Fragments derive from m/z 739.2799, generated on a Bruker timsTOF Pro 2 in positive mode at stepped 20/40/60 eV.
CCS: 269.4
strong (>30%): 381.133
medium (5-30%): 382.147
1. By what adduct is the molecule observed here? [2M+Na]+
2. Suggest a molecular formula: C18H22N4O2S
